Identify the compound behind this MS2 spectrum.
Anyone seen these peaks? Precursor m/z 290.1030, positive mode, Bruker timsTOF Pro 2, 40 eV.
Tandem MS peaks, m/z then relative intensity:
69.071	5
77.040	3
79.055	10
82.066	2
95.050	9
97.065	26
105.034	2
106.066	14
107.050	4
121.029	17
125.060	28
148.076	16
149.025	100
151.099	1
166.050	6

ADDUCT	[M+H-NH3]+
FRAGMENTS	149.025 C8H5O3+, 148.076 C9H10NO+, 125.060 C7H9O2+, 121.029 C7H5O2+, 106.066 C7H8N+, 97.065 C6H9O+, 95.050 C6H7O+, 79.055 C6H7+
FORMULA	C15H18N2O5
SMILES	NC(=O)CC1(NC(=O)c2ccc(C(=O)O)cc2)CCOCC1
